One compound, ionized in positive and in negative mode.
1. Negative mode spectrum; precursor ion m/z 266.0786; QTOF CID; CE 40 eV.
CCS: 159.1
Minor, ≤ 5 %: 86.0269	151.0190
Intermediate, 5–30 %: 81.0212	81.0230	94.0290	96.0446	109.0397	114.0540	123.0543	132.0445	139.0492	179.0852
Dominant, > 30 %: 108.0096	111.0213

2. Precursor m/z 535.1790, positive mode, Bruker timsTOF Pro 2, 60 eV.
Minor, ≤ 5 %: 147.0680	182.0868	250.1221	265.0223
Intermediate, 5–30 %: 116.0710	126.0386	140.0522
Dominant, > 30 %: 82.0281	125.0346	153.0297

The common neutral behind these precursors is 267.0859 from 266.0786 as [M-H]-; 267.0859 from 535.1790 as [2M+H]+.
Q: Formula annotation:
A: C11H13N3O5
Q: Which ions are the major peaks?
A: from the [M-H]- precursor, 111.0213 C4H3N2O2-, 108.0096 C5H2NO2-, 96.0446 C5H6NO-, 94.0290 C5H4NO-, 81.0230 C4H3NO-
Q: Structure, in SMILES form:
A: C1CC1N(CC(=O)O)C(=O)Cn1ccc(=O)[nH]c1=O
